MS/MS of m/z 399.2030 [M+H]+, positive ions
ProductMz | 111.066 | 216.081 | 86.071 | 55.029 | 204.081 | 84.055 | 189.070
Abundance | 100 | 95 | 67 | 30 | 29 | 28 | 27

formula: C22H22N8
precursor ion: C22H23N8+
name: Bisantrene
smiles: C(=NNC1=NCCN1)c1c2ccccc2c(C=NNC2=NCCN2)c2ccccc12
instrument: Orbitrap ID-X
collision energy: 60% (normalized)
